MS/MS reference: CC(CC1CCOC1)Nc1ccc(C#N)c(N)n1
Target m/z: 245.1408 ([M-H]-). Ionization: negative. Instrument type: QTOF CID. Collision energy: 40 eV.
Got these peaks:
{"MZ": [133.051, 91.030, 159.067, 132.056, 116.025, 173.084, 105.033, 107.063], "rel_int": [1.00, 0.45, 0.36, 0.33, 0.28, 0.05, 0.03, 0.02]}
